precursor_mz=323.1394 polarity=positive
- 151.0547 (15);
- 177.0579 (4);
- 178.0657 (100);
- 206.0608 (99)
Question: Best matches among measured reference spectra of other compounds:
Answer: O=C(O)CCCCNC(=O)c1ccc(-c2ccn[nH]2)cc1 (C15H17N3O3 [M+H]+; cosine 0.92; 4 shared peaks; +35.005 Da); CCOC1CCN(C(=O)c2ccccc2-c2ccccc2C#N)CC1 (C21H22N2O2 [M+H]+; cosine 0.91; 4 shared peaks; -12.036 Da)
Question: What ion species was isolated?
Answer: [M+H]+
Question: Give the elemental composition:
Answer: C19H18N2O3
Question: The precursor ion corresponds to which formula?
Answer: C19H19N2O3+
Question: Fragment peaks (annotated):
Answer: 206.0608 C14H8NO+, 178.0657 C13H8N+, 177.0579 C13H7N+, 151.0547 C12H7+
Question: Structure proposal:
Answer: N#Cc1ccccc1-c1ccccc1C(=O)NCC1COCCO1
Question: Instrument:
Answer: Bruker timsTOF Pro 2
Question: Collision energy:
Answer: 40 eV
Question: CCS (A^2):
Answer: 170.2
